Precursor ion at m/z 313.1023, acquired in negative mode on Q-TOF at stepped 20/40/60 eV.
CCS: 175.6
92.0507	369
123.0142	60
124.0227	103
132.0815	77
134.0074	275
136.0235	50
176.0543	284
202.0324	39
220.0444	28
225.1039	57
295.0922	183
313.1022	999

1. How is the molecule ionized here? [M-H]-
2. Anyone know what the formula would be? C17H18N2O2S
3. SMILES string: O=C(CN1CCCS(=O)c2ccccc21)Nc1ccccc1
4. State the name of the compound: 2-(1-oxo-2,3,4,5-tetrahydro-1lambda4,5-benzothiazepin-5-yl)-N-phenylacetamide
